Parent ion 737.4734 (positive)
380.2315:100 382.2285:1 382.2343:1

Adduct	[2M+Na]+
Formula	C21H31N3O2
Fragments	380.2315 C21H31N3NaO2+
Instrument	Bruker timsTOF Pro 2
Collision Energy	40 eV
Ccs	272.9
